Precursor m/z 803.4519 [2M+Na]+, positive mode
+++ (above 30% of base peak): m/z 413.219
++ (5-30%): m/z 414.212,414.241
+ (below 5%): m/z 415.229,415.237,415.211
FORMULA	C25H30N2O2
FRAGMENTS	413.219 C25H30N2NaO2+
SMILES	C1CCCC1N(C(=O)c1ccc(CN2CCCC2=O)cc1)C(C)c1ccccc1
INSTRUMENT	Bruker timsTOF Pro 2
COLLISION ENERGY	40 eV
CCS	284.6
